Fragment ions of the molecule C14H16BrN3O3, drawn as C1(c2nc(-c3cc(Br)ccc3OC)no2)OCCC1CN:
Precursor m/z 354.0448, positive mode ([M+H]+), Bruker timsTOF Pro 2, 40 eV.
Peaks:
Mid (5-30%) at m/z 211.958	100.076	238.983	226.983	121.053	120.044	199.974	240.976.
High (above 30% of base peak) at m/z 71.049	197.956	128.071.
Ion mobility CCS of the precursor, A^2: 175.2
